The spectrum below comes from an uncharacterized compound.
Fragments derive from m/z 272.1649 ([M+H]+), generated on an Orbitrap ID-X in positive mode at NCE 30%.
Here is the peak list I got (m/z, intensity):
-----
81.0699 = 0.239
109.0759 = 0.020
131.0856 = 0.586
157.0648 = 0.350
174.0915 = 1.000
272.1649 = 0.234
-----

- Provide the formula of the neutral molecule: C17H21NO2
- Molecular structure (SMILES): O=C(NC1CCC(O)CC1)c1ccc2c(c1)CCC=C2
